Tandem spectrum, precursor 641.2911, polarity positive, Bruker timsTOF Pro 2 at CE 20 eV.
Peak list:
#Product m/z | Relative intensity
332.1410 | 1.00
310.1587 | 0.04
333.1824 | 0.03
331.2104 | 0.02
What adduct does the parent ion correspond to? [2M+Na]+. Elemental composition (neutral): C15H23N3O2S.
